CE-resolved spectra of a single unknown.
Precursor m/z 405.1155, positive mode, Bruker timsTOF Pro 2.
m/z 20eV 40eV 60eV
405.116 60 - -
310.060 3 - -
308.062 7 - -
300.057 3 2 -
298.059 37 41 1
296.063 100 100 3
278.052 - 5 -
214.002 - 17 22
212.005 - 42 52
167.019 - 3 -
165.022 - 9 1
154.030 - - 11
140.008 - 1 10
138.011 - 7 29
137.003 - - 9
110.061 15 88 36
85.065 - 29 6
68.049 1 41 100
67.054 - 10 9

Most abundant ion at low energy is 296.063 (C13H15ClN3OS+); at high energy it is 68.049 (C4H6N+).
Ion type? [M+H]+
What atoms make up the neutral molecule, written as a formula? C19H21ClN4O2S
Give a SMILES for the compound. C1COC(Cn2c(SCc3c(C)noc3C)nnc2-c2ccc(Cl)cc2)C1
